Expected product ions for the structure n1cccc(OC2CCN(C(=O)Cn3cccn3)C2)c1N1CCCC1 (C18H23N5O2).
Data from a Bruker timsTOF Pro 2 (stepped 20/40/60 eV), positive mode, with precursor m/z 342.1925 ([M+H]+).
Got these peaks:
# high (>30%)
165.103 [C9H13N2O+],342.193 [C18H24N5O2+]
# mid (5-30%)
81.045 [C4H5N2+],82.029 [C4H4NO+],123.056 [C6H7N2O+],163.087 [C9H11N2O+]
# low (<5%)
70.066 [C4H8N+],82.065 [C5H8N+],111.055 [C5H7N2O+],122.061 [C7H8NO+],138.067 [C6H8N3O+],178.098 [C9H12N3O+],234.161 [C13H20N3O+]
